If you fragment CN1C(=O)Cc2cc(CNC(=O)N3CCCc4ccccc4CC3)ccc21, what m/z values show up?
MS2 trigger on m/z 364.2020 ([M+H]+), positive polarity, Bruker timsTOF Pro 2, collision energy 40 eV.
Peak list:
# high, over 30%
188.108 [C12H14NO+],160.076 [C10H10NO+]
# mid, 5 to 30%
145.102 [C11H13+],132.082 [C9H10N+],119.086 [C9H11+],117.071 [C9H9+]
# low, up to 5%
217.134 [C13H17N2O+],160.113 [C11H14N+],143.086 [C11H11+],131.086 [C10H11+]
